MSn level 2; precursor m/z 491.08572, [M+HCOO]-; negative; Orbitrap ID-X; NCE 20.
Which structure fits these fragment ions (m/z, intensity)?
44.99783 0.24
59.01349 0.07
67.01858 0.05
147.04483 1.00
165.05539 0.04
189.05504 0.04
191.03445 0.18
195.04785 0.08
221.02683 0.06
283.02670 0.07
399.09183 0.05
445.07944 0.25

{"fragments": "445.07944 C18H21O11S-; 147.04483 C9H7O2-; 44.99783 CHO2-", "neutral_losses": "CH2O2 (formic acid from the adduct) to 445.07944", "diagnostic_ions": "59.01349 = acetate or sugar cross-ring ion", "formula": "C18H22O11S", "class": "Organic oxygen compounds > Organooxygen compounds > Carbohydrates and carbohydrate conjugates", "np_class": "Terpenoids > Monoterpenoids", "smiles": "CSC(=O)OCC1=CC2OC(=O)C3=COC(OC4OC(CO)C(O)C(O)C4O)C1C32", "name": "Paederoside"}
